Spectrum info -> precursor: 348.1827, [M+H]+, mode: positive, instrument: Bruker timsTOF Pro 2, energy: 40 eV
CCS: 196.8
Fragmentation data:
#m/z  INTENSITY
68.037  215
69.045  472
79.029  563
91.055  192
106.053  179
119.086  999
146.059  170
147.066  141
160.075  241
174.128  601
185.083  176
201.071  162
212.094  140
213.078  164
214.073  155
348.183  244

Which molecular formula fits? C20H21N5O. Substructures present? amide, benzene ring, imidazole. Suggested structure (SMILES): CCc1ccc(CN(C(=O)c2ccc(-n3ccnc3)nn2)C2CC2)cc1. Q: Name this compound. N-cyclopropyl-N-[(4-ethylphenyl)methyl]-6-(1H-imidazol-1-yl)pyridazine-3-carboxamide.
